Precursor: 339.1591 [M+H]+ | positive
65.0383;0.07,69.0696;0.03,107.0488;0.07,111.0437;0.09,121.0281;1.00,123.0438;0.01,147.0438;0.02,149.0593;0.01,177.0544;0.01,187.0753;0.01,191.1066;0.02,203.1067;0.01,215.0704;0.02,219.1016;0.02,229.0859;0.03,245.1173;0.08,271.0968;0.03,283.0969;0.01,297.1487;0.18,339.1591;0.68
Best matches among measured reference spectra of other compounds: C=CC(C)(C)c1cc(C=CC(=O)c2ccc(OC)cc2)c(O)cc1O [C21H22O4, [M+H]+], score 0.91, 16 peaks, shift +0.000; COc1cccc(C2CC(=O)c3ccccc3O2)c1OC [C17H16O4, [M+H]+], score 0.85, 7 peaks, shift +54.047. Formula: C21H22O4. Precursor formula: C21H23O4+. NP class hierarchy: Shikimates and Phenylpropanoids > Flavonoids. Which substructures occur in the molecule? ketone; phenol; methoxy; benzene ring. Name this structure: Licochalcone E. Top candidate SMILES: C=C(C)C(C)c1cc(C=CC(=O)c2ccc(O)cc2)c(OC)cc1O. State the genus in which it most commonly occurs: Glycyrrhiza. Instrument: Orbitrap ID-X. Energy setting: stepped or merged NCE 20/30/60.
